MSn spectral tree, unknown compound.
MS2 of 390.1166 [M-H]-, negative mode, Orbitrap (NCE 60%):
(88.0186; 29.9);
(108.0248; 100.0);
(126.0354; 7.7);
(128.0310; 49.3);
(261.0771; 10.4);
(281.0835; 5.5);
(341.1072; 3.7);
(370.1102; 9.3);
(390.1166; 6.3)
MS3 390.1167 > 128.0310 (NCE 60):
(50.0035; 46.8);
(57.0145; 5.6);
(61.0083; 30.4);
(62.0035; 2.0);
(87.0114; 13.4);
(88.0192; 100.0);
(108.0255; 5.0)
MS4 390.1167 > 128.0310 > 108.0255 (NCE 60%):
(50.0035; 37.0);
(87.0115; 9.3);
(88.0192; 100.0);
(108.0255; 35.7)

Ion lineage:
C21H14F2N5O- -(C15H10N4O)-> C6H4F2N- -(FH)-> C6H3FN-
Best-fit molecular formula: C21H15F2N5O. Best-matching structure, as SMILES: c1nc(C2CC2)ncc1-c1cnc2[nH]cc(C(=O)c3c(F)ccc(N)c3F)c2c1.
